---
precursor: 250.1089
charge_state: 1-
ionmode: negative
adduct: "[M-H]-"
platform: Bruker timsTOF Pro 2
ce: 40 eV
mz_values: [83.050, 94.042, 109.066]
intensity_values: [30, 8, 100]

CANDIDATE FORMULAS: C13H17NO4 (+1.7 ppm), C7H18N5O3P (+5.8 ppm), C14H18FNS (+7.1 ppm); 9 CHNOPSFCl formulas within 10 ppm
FORMULA: C13H17NO4
PRECURSOR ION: C13H16NO4-
FRAGMENTS: 109.066 C7H9O-; 94.042 C6H6O-; 83.050 C5H7O-
GROUPS: carboxylic acid, amide, furan
SMILES: C1(C(=O)O)CC(NC(=O)c2occc2C(C)C)C1
NAME: (1s,3s)-3-[3-(propan-2-yl)furan-2-amido]cyclobutane-1-carboxylic acid
